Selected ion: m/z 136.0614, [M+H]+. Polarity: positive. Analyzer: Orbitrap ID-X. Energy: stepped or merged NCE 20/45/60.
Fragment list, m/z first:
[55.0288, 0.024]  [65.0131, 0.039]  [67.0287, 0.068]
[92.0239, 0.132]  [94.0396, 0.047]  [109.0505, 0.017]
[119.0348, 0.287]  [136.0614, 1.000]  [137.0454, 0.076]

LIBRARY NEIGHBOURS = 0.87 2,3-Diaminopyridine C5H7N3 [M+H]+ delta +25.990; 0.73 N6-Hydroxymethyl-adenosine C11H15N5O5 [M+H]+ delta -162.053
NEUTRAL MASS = 135.0545
CANDIDATE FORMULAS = C5H5N5 (-2.8 ppm)
FORMULA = C5H5N5
RDBE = 6
NP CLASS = Alkaloids; Pseudoalkaloids
GROUPS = imidazole, pyrimidine
SMILES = Nc1ncnc2nc[nH]c12
NAME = adenine
REPORTED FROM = Homo sapiens, Escherichia coli, Caenorhabditis elegans, among others
